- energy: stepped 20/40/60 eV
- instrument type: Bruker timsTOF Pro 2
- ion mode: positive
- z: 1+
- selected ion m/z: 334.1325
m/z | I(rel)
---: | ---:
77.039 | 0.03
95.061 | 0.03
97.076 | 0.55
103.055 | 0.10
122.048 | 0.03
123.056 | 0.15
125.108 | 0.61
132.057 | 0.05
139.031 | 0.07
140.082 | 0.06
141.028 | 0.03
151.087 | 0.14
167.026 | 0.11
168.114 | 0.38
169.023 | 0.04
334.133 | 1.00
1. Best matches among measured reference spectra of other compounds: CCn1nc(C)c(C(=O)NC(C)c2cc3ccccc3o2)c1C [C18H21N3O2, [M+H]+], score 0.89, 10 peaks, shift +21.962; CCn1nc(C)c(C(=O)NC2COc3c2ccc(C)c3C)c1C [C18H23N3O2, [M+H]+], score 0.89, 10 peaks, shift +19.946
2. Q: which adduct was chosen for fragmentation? [M+H]+
3. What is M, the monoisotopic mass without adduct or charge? 333.1244
4. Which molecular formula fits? C17H20ClN3O2
5. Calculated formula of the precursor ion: C17H21ClN3O2+
6. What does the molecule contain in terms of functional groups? amide; benzene ring; pyrazole; aryl chloride
7. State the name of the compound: N-(8-chloro-3,4-dihydro-2H-1-benzopyran-4-yl)-1-ethyl-3,5-dimethyl-1H-pyrazole-4-carboxamide
8. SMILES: CCn1nc(C)c(C(=O)NC2CCOc3c(Cl)cccc32)c1C
